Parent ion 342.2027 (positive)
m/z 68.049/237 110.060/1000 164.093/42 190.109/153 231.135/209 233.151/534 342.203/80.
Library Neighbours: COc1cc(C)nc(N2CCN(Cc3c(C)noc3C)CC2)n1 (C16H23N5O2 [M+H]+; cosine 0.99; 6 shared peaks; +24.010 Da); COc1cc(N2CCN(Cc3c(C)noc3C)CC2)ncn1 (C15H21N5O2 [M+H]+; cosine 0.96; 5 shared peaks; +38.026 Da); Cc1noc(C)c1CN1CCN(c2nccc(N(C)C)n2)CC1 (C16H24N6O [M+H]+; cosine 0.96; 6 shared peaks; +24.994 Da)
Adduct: [M+H]+
Formula: C17H23N7O
Precursor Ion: C17H24N7O+
Fragments: 233.151 C11H17N6+; 231.135 C11H15N6+; 190.109 C9H12N5+; 164.093 C7H10N5+; 110.060 C6H8NO+; 68.049 C4H6N+
Groups: tertiary amine, piperazine, imidazole, pyrimidine
Smiles: c1nc2c(N3CCN(Cc4c(C)noc4C)CC3)ncnc2n1CC
Instrument: Orbitrap ID-X
Collision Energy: 30% (normalized)
